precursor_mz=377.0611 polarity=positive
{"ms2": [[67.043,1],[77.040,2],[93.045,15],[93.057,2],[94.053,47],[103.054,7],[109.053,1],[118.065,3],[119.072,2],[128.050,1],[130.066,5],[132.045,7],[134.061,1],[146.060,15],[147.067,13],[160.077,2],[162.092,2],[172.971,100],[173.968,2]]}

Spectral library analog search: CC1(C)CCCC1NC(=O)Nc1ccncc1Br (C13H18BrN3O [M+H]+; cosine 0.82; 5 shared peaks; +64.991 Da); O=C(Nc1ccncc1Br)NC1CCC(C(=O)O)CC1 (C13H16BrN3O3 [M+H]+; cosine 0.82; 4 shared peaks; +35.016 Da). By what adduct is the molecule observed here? [M+H]+. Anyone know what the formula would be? C16H17BrN4O2. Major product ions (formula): 172.971 C5H6BrN2+, 94.053 C5H6N2+, 93.045 C5H5N2+. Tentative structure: C(=O)(Nc1ccncc1Br)NC(c1ccc(OC)nc1)C1CC1. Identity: 1-(3-bromopyridin-4-yl)-3-[cyclopropyl(6-methoxypyridin-3-yl)methyl]urea. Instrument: Bruker timsTOF Pro 2. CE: 60 eV. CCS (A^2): 180.3.
